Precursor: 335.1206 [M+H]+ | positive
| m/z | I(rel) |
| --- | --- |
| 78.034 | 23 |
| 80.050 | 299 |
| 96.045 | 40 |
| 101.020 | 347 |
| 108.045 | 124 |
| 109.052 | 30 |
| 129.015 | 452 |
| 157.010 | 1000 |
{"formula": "C17H16F2N2O3", "fragments": "157.010 C7H3F2O2+, 129.015 C6H3F2O+, 108.045 C6H6NO+, 101.020 C5H3F2+, 80.050 C5H6N+", "smiles": "O=C(NCc1ccnc(OC2CCC2)c1)c1cc(F)c(O)c(F)c1", "instrument": "Bruker timsTOF Pro 2", "collision_energy": "60 eV", "ccs": "181.6"}
